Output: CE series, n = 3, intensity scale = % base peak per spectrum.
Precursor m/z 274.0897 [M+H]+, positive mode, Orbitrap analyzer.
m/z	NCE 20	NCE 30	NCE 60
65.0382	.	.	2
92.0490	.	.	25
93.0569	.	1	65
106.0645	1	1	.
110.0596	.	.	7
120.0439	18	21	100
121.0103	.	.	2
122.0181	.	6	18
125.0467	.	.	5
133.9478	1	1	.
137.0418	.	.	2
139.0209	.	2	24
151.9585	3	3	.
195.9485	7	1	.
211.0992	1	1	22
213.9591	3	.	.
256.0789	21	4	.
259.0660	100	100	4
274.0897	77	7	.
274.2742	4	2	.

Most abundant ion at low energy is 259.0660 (C14H13NO2S+); at high energy it is 120.0439 (C7H6NO+).
1. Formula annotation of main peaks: 259.0660 C14H13NO2S+, 256.0789 C15H14NOS+, 211.0992 C14H13NO+, 139.0209 C7H7OS+, 122.0181 C7H6S+, 120.0439 C7H6NO+, 93.0569 C6H7N+, 92.0490 C6H6N+
2. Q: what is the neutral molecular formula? C15H15NO2S
3. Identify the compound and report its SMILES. Cc1ccc(C(=O)Cc2ccc([S+](C)[O-])cc2)cn1
